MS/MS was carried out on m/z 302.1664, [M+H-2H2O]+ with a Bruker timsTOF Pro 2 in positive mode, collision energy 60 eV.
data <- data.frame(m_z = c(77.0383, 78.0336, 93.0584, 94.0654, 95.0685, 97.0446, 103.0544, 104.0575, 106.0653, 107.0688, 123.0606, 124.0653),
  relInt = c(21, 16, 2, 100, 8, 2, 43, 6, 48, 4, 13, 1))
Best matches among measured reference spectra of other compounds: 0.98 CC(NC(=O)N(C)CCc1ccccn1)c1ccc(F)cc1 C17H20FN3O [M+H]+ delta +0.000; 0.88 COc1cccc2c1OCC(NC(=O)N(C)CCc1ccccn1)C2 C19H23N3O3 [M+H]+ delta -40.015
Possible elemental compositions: C13H23N9S (+1.6 ppm), C20H23N3O2 (+3.6 ppm), C15H29FNO4P (-4.7 ppm), C13H20FN9O (+8.2 ppm), C14H28FN3O3S (-9.8 ppm); 28 CHNOPSFCl formulas within 10 ppm
Elemental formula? C20H23N3O2
Translate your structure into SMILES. O=C(c1c[nH]nc1C1CCOC1)N1Cc2ccccc2C2(CCC2)C1
